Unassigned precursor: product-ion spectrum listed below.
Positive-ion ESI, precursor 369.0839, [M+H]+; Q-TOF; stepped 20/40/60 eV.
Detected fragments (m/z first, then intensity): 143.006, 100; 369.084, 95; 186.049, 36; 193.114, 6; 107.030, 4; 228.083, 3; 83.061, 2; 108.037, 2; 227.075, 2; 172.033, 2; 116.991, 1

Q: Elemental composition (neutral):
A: C17H18ClFN2O2S
Q: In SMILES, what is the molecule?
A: O=S(=O)(c1ccccc1)N1CCN(Cc2c(F)cccc2Cl)CC1
